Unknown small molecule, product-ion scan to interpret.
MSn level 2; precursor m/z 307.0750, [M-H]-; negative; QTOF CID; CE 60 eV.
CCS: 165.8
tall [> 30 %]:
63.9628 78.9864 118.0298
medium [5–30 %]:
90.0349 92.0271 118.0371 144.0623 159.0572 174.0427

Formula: C14H16N2O4S
Smiles: CS(=O)(=O)C1CCN(C(=O)Cc2noc3ccccc23)C1
